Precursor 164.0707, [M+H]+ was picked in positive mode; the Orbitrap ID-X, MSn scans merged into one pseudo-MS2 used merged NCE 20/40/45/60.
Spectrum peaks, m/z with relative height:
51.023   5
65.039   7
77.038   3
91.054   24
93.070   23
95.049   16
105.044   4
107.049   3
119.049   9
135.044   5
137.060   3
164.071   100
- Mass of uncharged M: 163.0633
- Any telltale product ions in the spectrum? 91.054 = benzyl/tropylium, 77.038 = phenyl
- Empirical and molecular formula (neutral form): C9H9NO2
- How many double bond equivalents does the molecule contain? 6
- functional_groups: carboxylic acid, secondary amine, benzene ring
- Predicted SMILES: O=C(O)c1ccc2c(c1)CNC2
- Substance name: Isoindoline-5-carboxylic acid
